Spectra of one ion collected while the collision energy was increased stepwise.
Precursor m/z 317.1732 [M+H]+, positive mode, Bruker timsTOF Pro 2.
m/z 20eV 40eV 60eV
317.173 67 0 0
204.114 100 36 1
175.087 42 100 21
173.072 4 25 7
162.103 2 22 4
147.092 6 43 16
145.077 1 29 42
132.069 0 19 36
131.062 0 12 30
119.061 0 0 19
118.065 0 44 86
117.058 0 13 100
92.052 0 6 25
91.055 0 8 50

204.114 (C11H14N3O+) rules the low-energy spectrum, and 117.058 (C8H7N+) rules the high-energy one.
formula: C15H20N6O2
smiles: CN(C)c1noc(CNC2CC(=O)N(C)C2c2cccnc2)n1
